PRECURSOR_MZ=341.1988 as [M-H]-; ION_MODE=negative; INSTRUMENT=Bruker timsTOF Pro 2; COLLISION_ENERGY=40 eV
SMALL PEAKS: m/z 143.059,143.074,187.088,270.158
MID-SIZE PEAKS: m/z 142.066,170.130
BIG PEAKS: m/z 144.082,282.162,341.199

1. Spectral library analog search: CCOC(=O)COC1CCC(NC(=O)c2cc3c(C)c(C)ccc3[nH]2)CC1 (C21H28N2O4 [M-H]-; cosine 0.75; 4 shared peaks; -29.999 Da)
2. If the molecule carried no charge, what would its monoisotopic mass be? 342.2056
3. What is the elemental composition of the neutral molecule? C19H26N4O2
4. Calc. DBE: 9
5. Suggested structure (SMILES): CNC(=O)CN1CCC(NC(=O)Cc2c[nH]c3cc(C)ccc23)CC1
